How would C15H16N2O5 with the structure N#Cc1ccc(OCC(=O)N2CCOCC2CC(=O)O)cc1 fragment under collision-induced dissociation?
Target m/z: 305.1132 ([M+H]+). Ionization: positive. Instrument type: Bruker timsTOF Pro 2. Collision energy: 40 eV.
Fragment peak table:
76.0195: 36; 77.0394: 61 [C6H5+]; 85.0529: 221 [C4H7NO+]; 86.0610: 120 [C4H8NO+]; 98.0604: 368 [C5H8NO+]; 102.0347: 406 [C7H4N+]; 104.0502: 525 [C7H6N+]; 116.0707: 34 [C5H10NO2+]; 118.0655: 44 [C8H8N+]; 120.0445: 84 [C7H6NO+]; 123.0827: 36; 127.0634: 399 [C6H9NO2+]; 130.0403: 102; 132.0444: 1000 [C8H6NO+]; 141.0791: 36 [C7H11NO2+]; 217.0976: 91 [C12H13N2O2+]
